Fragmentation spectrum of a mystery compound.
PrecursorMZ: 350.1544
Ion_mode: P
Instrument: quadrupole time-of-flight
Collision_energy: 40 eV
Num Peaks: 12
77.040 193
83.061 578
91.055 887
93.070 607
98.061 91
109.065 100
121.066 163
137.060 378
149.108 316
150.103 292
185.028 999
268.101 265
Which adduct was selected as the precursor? [M+H]+
What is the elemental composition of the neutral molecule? C17H23N3O3S
Inferred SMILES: S(=O)(=O)(c1cc(C)ccc1OC)N1CCCCC1c1ccnn1C
